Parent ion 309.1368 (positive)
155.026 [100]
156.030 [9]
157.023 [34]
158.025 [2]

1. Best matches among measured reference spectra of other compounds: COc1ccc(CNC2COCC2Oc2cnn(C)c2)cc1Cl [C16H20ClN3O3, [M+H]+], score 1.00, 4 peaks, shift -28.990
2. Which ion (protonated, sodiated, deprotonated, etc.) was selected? [M+H]+
3. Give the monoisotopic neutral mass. 308.1292
4. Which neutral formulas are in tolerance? C16H21ClN2O2 (+1.2 ppm), C12H19F3N4S (+4.1 ppm), C12H17ClN8 (+9.9 ppm); 37 CHNOPSFCl formulas within 10 ppm
5. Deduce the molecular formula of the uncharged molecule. C16H21ClN2O2
6. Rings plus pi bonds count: 7
7. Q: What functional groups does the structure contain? lactam, methoxy, secondary amine, benzene ring, aryl chloride
8. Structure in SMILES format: COc1ccc(CNCC2CC(=O)N(C3CC3)C2)c(Cl)c1
9. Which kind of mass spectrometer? Bruker timsTOF Pro 2
10. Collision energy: 20 eV
11. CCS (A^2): 169.7
